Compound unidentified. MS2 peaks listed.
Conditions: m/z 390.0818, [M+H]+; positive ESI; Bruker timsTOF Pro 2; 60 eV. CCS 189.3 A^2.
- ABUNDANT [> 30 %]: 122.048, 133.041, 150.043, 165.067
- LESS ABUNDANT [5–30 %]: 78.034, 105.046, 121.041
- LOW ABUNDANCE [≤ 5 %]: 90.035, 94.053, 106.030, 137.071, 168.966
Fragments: 165.067 C8H9N2O2+; 150.043 C7H6N2O2+; 133.041 C7H5N2O+; 122.048 C6H6N2O+; 105.046 C6H5N2+
Formula: C18H20BrN3O2
Groups: methoxy; urea; benzene ring; pyridine; aryl bromide
Smiles: COc1ccc(NC(=O)N2CC(Cc3ccccc3Br)C2)c(C)n1
